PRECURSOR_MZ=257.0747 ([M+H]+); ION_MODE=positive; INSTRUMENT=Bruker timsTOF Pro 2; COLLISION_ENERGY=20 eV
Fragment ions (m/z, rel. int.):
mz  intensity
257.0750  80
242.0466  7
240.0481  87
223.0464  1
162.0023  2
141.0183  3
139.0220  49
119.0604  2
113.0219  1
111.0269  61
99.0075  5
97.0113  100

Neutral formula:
C14H12N2OS
Structural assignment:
N#Cc1ccccc1NC(=O)CCc1ccsc1
